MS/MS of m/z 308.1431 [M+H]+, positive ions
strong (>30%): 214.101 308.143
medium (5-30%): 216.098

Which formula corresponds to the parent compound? C15H21N3O2S. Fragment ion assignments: 214.101 C9H16N3OS+. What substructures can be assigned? amide, tertiary amine, morpholine, thiazole. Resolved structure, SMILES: CN1CCOC(CN(C(=O)C2CC=CC2)c2nccs2)C1. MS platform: Bruker timsTOF Pro 2. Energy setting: 20 eV. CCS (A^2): 166.7.
